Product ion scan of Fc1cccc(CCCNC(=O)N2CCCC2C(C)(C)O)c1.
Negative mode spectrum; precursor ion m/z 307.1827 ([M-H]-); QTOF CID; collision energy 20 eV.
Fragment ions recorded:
high:
307.1825 [C17H24FN2O2-],249.1401,128.1075 [C7H14NO-]
mid:
178.0668 [C10H9FNO-],126.0914 [C7H12NO-],112.0761 [C6H10NO-]
CCS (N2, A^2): 177.4
